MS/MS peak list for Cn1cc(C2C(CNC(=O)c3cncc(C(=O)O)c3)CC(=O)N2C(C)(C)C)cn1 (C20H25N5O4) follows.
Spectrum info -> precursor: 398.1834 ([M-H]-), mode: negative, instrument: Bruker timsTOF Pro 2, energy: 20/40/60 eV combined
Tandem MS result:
idx	Ion m/z	int %
1	78.034	7
2	164.084	6
3	220.146	4
4	354.194	95
5	355.180	6
6	398.185	100
CCS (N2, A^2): 214.9
